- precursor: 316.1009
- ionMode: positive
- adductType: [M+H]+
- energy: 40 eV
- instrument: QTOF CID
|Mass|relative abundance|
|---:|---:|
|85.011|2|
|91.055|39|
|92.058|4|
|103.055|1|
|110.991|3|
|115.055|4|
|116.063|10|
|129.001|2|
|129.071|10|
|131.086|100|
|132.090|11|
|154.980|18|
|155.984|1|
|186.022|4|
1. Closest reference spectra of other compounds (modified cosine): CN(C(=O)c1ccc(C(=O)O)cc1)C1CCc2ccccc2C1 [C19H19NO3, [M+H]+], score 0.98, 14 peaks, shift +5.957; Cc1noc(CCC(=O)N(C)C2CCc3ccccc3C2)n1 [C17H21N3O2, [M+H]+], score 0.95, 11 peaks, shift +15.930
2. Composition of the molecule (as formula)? C17H17NO3S
3. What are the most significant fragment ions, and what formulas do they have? 154.980 C6H3O3S+; 131.086 C10H11+; 129.071 C10H9+; 116.063 C9H8+; 91.055 C7H7+
4. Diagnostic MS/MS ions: 91.055 = benzyl/tropylium
5. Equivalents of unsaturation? 10
6. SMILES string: CN(C(=O)c1ccc(C(=O)O)s1)C1CCc2ccccc2C1
